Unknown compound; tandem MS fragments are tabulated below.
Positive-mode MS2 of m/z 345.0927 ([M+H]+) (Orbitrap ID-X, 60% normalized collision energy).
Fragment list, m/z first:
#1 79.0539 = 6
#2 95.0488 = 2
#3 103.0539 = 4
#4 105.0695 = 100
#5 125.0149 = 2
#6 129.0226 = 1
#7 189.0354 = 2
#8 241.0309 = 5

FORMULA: C17H17ClN4S
GROUPS: thioether; benzene ring; aryl chloride
SMILES: Cc1ccccc1CSc1nnc(Cc2ccc(Cl)cc2)n1N
NAME: 3-(4-chlorobenzyl)-5-[(2-methylbenzyl)sulfanyl]-4H-1,2,4-triazol-4-amine
